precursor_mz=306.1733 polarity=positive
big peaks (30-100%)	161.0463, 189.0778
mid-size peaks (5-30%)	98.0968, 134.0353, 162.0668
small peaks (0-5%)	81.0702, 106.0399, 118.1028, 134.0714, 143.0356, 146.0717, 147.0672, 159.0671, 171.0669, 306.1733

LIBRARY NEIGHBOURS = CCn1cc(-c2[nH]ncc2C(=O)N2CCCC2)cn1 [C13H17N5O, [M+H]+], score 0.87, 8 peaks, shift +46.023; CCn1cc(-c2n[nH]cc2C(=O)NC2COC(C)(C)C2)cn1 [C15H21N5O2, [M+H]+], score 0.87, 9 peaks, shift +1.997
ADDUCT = [M+H]+
NEUTRAL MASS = 305.1652
FORMULA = C15H20FN5O
FRAGMENTS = 189.0778 C9H9N4O+, 162.0668 C8H8N3O+, 161.0463 C7H5N4O+, 134.0353 C6H4N3O+, 98.0968 C6H12N+
SMILES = CCn1cc(-c2n[nH]cc2C(=O)N2CCCCC(F)C2)cn1
INSTRUMENT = Bruker timsTOF Pro 2
COLLISION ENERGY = 40 eV
CCS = 173.6
